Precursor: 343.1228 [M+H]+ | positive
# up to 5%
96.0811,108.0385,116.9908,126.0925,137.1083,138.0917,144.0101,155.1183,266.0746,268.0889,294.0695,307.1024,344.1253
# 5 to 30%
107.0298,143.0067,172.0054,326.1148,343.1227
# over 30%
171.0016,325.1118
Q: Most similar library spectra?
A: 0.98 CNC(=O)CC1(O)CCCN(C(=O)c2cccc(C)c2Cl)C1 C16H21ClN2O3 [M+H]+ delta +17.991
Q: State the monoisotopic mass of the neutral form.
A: 342.1146
Q: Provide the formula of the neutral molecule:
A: C16H20ClFN2O3
Q: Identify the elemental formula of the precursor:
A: C16H21ClFN2O3+
Q: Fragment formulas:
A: 325.1118 C16H19ClFN2O2+, 294.0695 C15H14ClFNO2+, 171.0016 C8H5ClFO+, 155.1183 C8H15N2O+, 143.0067 C7H5ClF+, 138.0917 C8H12NO+, 107.0298 C7H4F+
Q: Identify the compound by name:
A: 2-[1-(3-chloro-2-fluoro-4-methylbenzoyl)-3-hydroxypiperidin-3-yl]-N-methylacetamide
Q: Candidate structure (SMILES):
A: CNC(=O)CC1(O)CCCN(C(=O)c2ccc(C)c(Cl)c2F)C1
Q: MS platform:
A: Bruker timsTOF Pro 2
Q: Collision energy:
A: 20/40/60 eV combined
Q: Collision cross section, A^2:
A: 257.8
